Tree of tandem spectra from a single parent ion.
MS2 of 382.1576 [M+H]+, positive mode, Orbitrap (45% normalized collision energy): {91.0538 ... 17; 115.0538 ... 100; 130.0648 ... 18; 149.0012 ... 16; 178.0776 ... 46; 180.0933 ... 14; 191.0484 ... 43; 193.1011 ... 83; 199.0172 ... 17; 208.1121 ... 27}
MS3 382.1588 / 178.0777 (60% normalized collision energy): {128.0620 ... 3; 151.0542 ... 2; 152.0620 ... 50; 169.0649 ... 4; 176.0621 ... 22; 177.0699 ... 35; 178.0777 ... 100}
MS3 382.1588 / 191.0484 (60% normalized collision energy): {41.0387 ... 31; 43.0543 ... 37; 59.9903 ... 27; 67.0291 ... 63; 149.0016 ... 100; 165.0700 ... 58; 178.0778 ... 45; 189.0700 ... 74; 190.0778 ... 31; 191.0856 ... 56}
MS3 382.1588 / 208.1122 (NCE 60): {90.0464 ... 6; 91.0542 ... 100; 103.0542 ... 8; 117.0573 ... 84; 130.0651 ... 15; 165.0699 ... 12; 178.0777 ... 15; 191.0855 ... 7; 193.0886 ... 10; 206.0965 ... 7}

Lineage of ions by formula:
C21H24N3O2S+, minus C7H14N3O2S gives C14H10+
C21H24N3O2S+, minus C6H10N2O2S gives C15H14N+
Which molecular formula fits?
C21H23N3O2S
What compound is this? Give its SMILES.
CC(C)n1cnc(S(=O)(=O)N2Cc3ccccc3C(c3ccccc3)C2)c1
